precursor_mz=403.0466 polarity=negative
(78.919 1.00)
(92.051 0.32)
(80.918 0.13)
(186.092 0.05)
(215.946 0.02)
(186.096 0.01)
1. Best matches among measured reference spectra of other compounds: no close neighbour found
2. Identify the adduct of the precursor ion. [M-H]-
3. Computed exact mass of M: 404.0536
4. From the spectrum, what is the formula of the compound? C19H18BrFN2O2
5. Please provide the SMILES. C1CN(C(=O)c2cc(F)ccc2Br)CCC1C(=O)Nc1ccccc1
6. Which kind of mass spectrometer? Bruker timsTOF Pro 2
7. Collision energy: 40 eV
8. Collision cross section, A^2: 189.8
